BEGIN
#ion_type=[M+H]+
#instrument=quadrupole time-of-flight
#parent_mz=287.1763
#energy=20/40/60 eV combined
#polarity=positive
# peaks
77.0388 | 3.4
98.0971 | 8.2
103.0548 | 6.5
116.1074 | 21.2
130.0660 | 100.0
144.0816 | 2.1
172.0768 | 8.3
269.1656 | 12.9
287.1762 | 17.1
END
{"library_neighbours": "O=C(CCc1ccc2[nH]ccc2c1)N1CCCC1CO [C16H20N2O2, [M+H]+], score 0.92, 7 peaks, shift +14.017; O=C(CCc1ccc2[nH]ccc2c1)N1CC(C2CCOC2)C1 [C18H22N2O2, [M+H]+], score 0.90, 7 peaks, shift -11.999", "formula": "C17H22N2O2", "fragments": "269.1656 C17H21N2O+, 130.0660 C9H8N+, 116.1074 C6H14NO+", "diagnostic_ions": "77.0388 = phenyl", "smiles": "CN(CC1CC(O)C1)C(=O)CCc1ccc2[nH]ccc2c1"}
